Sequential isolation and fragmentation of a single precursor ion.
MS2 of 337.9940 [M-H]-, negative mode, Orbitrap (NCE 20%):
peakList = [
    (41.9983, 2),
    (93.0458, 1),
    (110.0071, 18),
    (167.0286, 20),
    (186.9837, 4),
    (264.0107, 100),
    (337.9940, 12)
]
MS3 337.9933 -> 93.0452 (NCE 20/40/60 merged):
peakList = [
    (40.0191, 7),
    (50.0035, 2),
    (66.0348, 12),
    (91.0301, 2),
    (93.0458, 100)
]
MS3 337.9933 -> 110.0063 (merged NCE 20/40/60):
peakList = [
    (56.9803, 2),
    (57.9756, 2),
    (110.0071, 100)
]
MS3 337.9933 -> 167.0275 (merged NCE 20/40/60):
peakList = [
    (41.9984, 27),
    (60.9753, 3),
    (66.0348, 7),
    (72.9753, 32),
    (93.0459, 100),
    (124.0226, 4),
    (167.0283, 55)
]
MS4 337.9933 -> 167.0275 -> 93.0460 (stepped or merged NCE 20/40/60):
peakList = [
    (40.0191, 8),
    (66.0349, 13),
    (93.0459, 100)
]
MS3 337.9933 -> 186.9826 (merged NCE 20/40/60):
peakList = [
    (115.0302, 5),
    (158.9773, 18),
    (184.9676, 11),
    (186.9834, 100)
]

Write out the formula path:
C14H10Cl2N3OS- -(C9H6Cl2N2O)-> C5H4NS-
C14H10Cl2N3OS- -(C7H5NOS)-> C7H5Cl2N2-
{"formula": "C14H11Cl2N3OS", "smiles": "O=C(CSc1ccccn1)NN=Cc1ccc(Cl)c(Cl)c1"}
